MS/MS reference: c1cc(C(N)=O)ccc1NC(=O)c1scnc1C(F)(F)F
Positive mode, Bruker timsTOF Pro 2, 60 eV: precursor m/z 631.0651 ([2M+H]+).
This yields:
122.0334 10
147.0272 10
233.0187 38
299.0094 100
Collision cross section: 234.8
